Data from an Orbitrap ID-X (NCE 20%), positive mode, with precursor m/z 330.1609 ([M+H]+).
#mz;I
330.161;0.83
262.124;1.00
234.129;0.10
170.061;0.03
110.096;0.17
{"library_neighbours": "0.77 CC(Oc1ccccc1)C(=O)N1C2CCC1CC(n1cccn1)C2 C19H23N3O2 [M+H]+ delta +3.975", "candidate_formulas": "C18H20FN3O2 (-1.0 ppm), C20H24ClNO (-3.1 ppm), C11H17F2N9O (+3.7 ppm), C13H23N5O3S (+4.4 ppm); 21 CHNOPSFCl formulas within 5 ppm", "formula": "C18H20FN3O2", "fragments": "262.124 C15H17FNO2+, 234.129 C14H17FNO+, 110.096 C7H12N+", "smiles": "O=C(COc1ccccc1F)N1C2CCC1CC(n1cccn1)C2"}
